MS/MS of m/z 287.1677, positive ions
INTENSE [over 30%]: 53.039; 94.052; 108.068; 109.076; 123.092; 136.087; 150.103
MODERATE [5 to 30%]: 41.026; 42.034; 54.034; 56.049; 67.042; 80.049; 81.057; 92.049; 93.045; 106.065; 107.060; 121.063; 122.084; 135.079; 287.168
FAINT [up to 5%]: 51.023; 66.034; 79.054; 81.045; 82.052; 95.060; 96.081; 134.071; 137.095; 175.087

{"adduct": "[M+H]+", "formula": "C13H20F2N4O", "fragments": "150.103 C8H12N3+; 136.087 C7H10N3+; 109.076 C6H9N2+; 108.068 C6H8N2+; 94.052 C5H6N2+", "smiles": "CCc1cc(N2CCN(CC(F)(F)CO)CC2)ncn1", "instrument": "Orbitrap ID-X, MSn scans merged into one pseudo-MS2", "collision_energy": "NCE 20/40/60 merged"}
